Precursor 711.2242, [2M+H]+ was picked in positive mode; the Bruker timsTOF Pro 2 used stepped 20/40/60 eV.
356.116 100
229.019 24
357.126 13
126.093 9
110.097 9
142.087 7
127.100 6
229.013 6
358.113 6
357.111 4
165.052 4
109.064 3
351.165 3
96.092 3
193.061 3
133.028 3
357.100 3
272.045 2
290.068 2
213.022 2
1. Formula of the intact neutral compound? C16H21NO6S
2. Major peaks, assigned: 356.116 C16H22NO6S+; 126.093 C7H12NO+; 110.097 C7H12N+
3. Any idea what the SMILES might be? COc1ccc(S(=O)(=O)N2CCOC3CCCC32)cc1CC(=O)O
